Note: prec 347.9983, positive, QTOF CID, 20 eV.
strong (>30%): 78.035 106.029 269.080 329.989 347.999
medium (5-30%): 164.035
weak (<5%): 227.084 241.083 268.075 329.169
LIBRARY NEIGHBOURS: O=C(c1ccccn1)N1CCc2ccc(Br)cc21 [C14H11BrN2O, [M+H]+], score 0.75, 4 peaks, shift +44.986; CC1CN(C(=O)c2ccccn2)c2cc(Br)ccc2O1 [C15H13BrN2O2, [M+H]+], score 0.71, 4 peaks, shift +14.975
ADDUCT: [M+H]+
NEUTRAL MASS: 346.9906
FORMULA: C14H10BrN3O3
SMILES: O=C1COc2cc(NC(=O)c3ccccn3)c(Br)cc2N1
NAME: N-(6-bromo-3-oxo-3,4-dihydro-2H-1,4-benzoxazin-7-yl)pyridine-2-carboxamide
